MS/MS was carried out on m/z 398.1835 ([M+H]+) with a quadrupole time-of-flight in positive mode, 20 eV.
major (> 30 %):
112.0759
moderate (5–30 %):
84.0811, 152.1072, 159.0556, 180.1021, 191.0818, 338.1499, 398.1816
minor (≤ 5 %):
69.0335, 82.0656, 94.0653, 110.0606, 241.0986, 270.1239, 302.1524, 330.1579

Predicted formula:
C20H23N5O4
Which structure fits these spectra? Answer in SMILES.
COC(=O)c1cn(-c2ccc(NC(=O)C3CCN(C(=O)C4CC4)CC3)cc2)nn1
